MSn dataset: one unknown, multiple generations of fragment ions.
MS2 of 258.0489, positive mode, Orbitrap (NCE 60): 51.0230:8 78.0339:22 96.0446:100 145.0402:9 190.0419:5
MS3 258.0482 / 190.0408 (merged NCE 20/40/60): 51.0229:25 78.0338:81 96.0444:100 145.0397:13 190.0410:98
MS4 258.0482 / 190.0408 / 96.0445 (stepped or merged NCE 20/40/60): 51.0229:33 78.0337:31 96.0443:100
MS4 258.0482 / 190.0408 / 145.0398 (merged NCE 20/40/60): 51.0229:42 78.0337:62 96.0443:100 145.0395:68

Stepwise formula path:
C10H7F3N3O2+, minus CH2F2O gives C9H5FN3O+, minus CFN gives C8H5N2O+
Ionization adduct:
[M+H]+
Molecular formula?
C10H6F3N3O2
Resolved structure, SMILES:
O=C(O)c1cnn(-c2ccccn2)c1C(F)(F)F
